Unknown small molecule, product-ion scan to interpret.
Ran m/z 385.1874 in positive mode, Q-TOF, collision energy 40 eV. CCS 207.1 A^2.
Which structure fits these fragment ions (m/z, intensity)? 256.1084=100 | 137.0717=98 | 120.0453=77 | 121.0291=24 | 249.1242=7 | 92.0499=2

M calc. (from [M+H]+): 385.1874 - 1.0073 = 384.1801 Da
Against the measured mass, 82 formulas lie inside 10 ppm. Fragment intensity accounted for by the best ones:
C13H24N10O2S -0.8 ppm, 100%
C20H24N4O4 +1.0 ppm, 100%
C10H22F2N10O4 +2.0 ppm, 100%
C18H29N2O5P -3.3 ppm, 100%
Tie-break: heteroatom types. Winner C20H24N4O4 (+1.0 ppm, RDBE 11); runner-up C13H24N10O2S needs more element kinds.
Fragment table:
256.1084 C14H14N3O2+, loss of C6H11NO2
249.1242 C13H17N2O3+, loss of C7H8N2O
137.0717 C7H9N2O+, loss of C13H16N2O3
121.0291 C7H5O2+, loss of C13H20N4O2
120.0453 C7H6NO+, loss of C13H19N3O3
Confirmed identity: 1-[4-(3-propyl-1H-pyrazole-5-amido)benzoyl]piperidine-4-carboxylic acid, C20H24N4O4, C(=O)(O)C1CCN(C(=O)c2ccc(NC(=O)c3cc(CCC)n[nH]3)cc2)CC1
